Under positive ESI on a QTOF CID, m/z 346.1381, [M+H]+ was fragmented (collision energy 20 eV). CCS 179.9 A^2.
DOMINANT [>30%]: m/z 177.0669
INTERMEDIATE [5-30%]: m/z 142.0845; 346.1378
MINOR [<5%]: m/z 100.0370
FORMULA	C15H18F3N3O3
PRECURSOR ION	C15H19F3N3O3+
FRAGMENTS	142.0845 C5H11F3N+
SMILES	CC(C)N(CC(F)(F)F)C(=O)CNc1ccc2oc(=O)n(C)c2c1
